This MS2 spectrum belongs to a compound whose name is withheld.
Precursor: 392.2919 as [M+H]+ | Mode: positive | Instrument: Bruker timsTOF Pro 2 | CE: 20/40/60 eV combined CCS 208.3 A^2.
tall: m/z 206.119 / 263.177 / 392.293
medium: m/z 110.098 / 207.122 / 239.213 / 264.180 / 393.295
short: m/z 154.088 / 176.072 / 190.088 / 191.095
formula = C22H37N3O3
groups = amide, methoxy, tertiary amine, aniline nitrogen, benzene ring, piperidine
smiles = COc1cc(NC2CCN(C(C)C(=O)N(C(C)C)C(C)C)CC2)cc(OC)c1
